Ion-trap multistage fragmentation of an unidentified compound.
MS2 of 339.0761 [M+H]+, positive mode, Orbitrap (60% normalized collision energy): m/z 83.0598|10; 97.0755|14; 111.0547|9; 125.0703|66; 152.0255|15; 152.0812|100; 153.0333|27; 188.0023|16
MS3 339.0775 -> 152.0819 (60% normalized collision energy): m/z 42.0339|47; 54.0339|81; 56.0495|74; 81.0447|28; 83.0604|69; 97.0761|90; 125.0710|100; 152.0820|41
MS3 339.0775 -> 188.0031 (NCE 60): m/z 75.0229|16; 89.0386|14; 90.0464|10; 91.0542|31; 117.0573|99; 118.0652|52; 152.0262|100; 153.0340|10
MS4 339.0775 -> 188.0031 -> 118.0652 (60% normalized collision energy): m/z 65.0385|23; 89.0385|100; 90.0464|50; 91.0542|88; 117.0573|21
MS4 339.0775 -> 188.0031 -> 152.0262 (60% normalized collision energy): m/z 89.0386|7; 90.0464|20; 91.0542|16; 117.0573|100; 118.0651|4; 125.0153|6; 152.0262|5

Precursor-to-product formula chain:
C15H17Cl2N4O+ -(C8H7Cl2N)-> C7H10N3O+
C15H17Cl2N4O+ -(C7H9N3O)-> C8H8Cl2N+ -(Cl2)-> C8H8N+
C15H17Cl2N4O+ -(C7H9N3O)-> C8H8Cl2N+ -(ClH)-> C8H7ClN+
1. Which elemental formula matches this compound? C15H16Cl2N4O
2. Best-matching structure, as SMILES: c1(N2CCN(c3nccn(C)c3=O)CC2)cccc(Cl)c1Cl
